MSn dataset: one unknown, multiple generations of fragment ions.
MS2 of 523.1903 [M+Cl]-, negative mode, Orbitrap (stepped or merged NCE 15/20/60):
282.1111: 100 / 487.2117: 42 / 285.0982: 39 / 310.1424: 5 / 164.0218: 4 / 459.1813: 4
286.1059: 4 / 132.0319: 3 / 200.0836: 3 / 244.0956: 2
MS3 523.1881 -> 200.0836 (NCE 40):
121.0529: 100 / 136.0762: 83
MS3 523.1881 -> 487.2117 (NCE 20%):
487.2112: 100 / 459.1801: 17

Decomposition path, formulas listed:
C23H32ClN6O4S- -(ClH)-> C23H31N6O4S-
1. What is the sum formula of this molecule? C23H32N6O4S
2. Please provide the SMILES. CCCc1nc(C)c2c(=O)nc(-c3cc(S(=O)(=O)N4CCN(CC)CC4)ccc3OCC)[nH]n12
